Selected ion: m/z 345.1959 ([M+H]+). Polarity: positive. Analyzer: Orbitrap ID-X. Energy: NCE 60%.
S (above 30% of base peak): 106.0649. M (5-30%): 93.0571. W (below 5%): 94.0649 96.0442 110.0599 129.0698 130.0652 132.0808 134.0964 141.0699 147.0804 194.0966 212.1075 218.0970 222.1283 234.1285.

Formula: C23H24N2O. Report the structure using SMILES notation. n1ccccc1CCC(C)(CCc1ccccn1)C(=O)c1ccccc1.
